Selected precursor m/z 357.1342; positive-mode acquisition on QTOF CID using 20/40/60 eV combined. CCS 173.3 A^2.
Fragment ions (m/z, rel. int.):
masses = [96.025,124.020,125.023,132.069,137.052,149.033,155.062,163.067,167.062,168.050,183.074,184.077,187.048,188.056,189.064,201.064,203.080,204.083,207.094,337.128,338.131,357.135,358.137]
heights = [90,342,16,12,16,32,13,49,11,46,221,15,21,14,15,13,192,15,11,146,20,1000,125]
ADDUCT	[M+H]+
FORMULA	C16H16F4N4O
GROUPS	amide, pyridine, imidazole, trifluoromethyl, aryl fluoride
SMILES	CN(CC1CCc2nc(C(F)(F)F)cn2C1)C(=O)c1ccncc1F
